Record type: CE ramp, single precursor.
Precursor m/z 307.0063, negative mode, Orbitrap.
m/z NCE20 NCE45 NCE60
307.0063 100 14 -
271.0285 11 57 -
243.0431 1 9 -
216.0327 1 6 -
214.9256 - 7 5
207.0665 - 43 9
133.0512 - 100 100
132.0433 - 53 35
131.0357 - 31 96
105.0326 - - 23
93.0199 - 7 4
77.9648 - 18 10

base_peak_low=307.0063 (C12H8ClN4O2S-); base_peak_high=133.0512 (C6H5N4-)
Q: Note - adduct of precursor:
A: [M-H]-
Q: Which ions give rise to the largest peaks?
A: 271.0285 C12H7N4O2S-, 133.0512 C6H5N4-, 132.0433 C6H4N4-, 131.0357 C6H3N4-, 77.9648 NO2S-
Q: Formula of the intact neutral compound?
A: C12H9ClN4O2S
Q: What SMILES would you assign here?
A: O=S(=O)(Nc1cccn2ncnc12)c1ccccc1Cl
